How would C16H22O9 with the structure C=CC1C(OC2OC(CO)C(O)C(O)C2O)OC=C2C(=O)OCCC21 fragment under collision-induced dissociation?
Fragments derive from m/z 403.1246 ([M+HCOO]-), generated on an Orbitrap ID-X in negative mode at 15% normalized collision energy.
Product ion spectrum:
403.1224 / 499, 357.1167 / 156, 195.0658 / 341 "C10H11O4-", 179.0560 / 287 "C6H11O6-", 161.0456 / 57 "C6H9O5-", 151.0766 / 25 "C9H11O2-", 143.0350 / 40 "C6H7O4-", 125.0245 / 386 "C6H5O3-", 119.0351 / 64 "C4H7O4-", 113.0246 / 42 "C5H5O3-", 101.0245 / 35 "C4H5O3-", 89.0244 / 123 "C3H5O3-", 81.0346 / 21 "C5H5O-", 71.0138 / 32 "C3H3O2-", 59.0138 / 44 "C2H3O2-", 44.9980 / 999 "CHO2-"
